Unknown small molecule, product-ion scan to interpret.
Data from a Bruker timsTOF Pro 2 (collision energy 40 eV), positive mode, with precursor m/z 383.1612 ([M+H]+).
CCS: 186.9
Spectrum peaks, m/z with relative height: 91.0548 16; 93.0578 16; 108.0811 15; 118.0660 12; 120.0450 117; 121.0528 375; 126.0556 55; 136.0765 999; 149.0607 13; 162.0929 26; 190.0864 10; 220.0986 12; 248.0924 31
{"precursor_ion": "C21H23N2O5+", "formula": "C21H22N2O5", "groups": "amide; lactam; phenol; methoxy; benzene ring", "smiles": "Oc1ccc2c(c1)OCCN(C(=O)C1CC(=O)N(c3ccccc3OC)C1)C2"}
